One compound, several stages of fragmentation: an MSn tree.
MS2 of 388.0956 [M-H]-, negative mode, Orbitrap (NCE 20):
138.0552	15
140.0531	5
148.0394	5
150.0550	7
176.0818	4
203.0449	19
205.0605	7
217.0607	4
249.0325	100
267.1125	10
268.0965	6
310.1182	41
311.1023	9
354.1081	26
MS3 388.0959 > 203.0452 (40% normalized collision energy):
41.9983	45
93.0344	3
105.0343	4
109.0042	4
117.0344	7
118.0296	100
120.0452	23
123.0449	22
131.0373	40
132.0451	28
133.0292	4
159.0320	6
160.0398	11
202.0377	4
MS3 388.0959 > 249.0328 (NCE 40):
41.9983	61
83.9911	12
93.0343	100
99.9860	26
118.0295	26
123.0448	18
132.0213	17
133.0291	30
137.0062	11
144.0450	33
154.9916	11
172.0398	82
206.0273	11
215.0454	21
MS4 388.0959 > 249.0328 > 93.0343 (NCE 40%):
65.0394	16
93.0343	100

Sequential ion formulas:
C18H18N3O5S- -(C8H11NO2S)-> C10H7N2O3-
C18H18N3O5S- -(C7H9NO2)-> C11H9N2O3S- -(C5H4N2O2S)-> C6H5O-
1. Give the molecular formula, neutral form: C18H19N3O5S
2. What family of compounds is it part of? Lactams / Beta lactams
3. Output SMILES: CC=CC1=C(C(=O)O)N2C(=O)C(NC(=O)C(N)c3ccc(O)cc3)C2SC1
4. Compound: Cefprozil
